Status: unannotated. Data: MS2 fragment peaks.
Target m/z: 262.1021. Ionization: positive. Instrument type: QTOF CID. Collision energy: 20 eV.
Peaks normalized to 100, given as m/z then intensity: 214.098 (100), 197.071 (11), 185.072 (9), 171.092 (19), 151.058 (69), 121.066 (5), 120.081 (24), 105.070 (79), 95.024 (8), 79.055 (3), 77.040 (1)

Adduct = [M+H]+
Formula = C13H15N3OS
Smiles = C(NC(=O)c1cc[nH]n1)c1cccc(CSC)c1
